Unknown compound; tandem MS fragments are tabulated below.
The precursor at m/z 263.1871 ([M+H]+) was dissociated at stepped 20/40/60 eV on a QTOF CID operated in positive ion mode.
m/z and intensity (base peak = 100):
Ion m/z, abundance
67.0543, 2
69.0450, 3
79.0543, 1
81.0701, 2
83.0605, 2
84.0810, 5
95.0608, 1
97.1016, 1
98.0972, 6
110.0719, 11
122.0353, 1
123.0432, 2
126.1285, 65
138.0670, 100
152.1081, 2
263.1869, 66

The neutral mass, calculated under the [M+H]+ assumption, is 263.1871 - 1.0073 = 262.1798 Da.
10 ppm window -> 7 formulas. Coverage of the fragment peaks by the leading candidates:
C14H22N4O +1.8 ppm, 100%
C12H27N2O2P -4.5 ppm, 97%
C13H27ClN2O -5.2 ppm, 87%
Since C14H22N4O explains more fragment intensity than any rival, it was chosen (+1.8 ppm, RDBE 6).
Sub-formulas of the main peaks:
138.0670 C6H8N3O+, loss of C8H15N
126.1285 C8H16N+, loss of C6H7N3O
110.0719 C5H8N3+, loss of C9H15NO
98.0972 C6H12N+, loss of C8H11N3O
84.0810 C5H10N+, loss of C9H13N3O; tetrahydropyridinium (piperidine type)
69.0450 C3H5N2+, loss of C11H18N2O
Substructures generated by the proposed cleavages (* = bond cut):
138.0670 *C(=O)Nc1cc(C)n(C)n1
126.1285 *N1CCC2(CCC2)CC1
110.0719 *Nc1cc(C)n(C)n1
Conclusion: N-(1,5-dimethyl-1H-pyrazol-3-yl)-7-azaspiro[3.5]nonane-7-carboxamide, C14H22N4O, Cc1cc(NC(=O)N2CCC3(CCC3)CC2)nn1C.
